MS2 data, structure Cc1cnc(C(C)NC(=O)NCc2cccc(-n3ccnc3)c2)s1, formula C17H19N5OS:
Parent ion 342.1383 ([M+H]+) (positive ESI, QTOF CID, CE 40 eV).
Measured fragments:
mz 73.0106; RelativeIntensity 8
mz 126.0377; RelativeIntensity 100
mz 157.0767; RelativeIntensity 6
mz 158.0833; RelativeIntensity 4
mz 174.1032; RelativeIntensity 7
mz 200.0827; RelativeIntensity 30
Ion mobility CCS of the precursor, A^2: 180.9
